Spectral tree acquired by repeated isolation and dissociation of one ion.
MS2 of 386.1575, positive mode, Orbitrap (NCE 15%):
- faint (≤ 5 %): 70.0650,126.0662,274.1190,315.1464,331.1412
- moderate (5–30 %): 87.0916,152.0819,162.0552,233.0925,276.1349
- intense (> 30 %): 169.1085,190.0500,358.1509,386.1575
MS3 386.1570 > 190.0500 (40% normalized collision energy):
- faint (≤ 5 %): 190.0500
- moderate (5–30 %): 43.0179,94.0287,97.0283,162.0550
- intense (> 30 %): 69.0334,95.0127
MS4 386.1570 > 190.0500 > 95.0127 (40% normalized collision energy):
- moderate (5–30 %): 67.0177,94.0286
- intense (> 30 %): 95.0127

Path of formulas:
C17H20N7O4+ -(C7H12N6O)-> C10H8NO3+
ADDUCT	[M+H]+
FORMULA	C17H19N7O4
SMILES	Cc1oc(-c2ccco2)nc1CC(=O)N1CCN(C(=O)Cn2cnnn2)CC1
